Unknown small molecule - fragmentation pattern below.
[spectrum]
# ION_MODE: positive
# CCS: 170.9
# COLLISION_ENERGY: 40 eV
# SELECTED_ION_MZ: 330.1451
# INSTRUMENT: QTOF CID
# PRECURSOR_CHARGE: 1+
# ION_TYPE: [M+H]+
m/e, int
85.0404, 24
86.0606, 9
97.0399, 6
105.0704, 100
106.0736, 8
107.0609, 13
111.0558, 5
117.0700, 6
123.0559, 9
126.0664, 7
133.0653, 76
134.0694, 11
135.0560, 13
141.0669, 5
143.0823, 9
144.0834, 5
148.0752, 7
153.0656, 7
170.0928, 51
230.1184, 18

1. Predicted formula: C17H19N3O4
2. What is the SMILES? O=C(Cc1ccc2c(c1)COC2)NC1COCC1Oc1cn[nH]c1
